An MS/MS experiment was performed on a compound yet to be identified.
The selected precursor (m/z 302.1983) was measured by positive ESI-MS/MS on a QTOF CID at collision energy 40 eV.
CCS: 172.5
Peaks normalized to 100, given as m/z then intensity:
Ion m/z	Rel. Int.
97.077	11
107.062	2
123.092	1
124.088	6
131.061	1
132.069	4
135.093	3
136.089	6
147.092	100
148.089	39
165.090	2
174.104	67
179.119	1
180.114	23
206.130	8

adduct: [M+H]+
neutral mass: 301.1903
precursor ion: C16H24N5O+
fragments: 174.104 C10H12N3+, 148.089 C8H10N3+, 147.092 C9H11N2+
formula: C16H23N5O
rdbe: 8
groups: methoxy; aniline nitrogen; pyrrolidine; imidazole; pyrimidine
smiles: COC1CC(c2nc(C)c(C)[nH]2)N(c2nc(C)cc(C)n2)C1
